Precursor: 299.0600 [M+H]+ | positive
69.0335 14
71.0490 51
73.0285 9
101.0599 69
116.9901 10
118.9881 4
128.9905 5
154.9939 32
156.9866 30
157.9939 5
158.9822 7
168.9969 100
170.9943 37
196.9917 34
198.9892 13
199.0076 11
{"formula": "C13H12ClFN2O3", "fragments": "168.9969 C7H3ClFN2+, 101.0599 C5H9O2+, 71.0490 C4H7O+", "rdbe": "8", "groups": "methoxy; benzene ring; aryl fluoride; aryl chloride", "smiles": "COC1(c2nnc(-c3ccc(F)cc3Cl)o2)CCOC1", "instrument": "Bruker timsTOF Pro 2", "collision_energy": "40 eV", "ccs": "161.9"}
